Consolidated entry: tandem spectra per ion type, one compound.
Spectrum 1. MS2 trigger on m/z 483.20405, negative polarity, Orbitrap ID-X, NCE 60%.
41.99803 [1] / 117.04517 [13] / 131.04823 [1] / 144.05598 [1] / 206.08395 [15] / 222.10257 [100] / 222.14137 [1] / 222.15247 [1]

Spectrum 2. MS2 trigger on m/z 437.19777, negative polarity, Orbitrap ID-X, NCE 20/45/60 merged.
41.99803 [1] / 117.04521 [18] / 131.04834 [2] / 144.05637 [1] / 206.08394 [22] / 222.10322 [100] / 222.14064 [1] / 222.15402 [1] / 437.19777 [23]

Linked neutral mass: 438.2058 from 483.20405 as [M+HCOO]-; 438.2050 from 437.19777 as [M-H]-
Q: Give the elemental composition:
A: C27H26N4O2
Q: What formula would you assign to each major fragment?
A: from the [M-H]- precursor, 222.10322 C14H12N3-; 206.08394 C14H10N2-; 117.04521 C7H5N2-
Q: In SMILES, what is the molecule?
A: COCCn1cc(CC(=O)NC(c2ccccc2)c2nc3ccccc3[nH]2)c2ccccc21
